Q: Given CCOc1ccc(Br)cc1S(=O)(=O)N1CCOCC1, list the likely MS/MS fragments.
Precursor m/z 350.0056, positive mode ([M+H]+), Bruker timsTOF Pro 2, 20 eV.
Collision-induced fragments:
mz,intensity,formula
350.006,100,C12H17BrNO4S+
218.911,91,C6H4BrO2S+
86.060,35,C4H8NO+
321.976,24,C10H13BrNO4S+
150.022,21,C4H8NO3S+
87.067,19,C4H9NO+
88.076,15,C4H10NO+
262.937,15,C8H8BrO3S+
CCS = 162.4
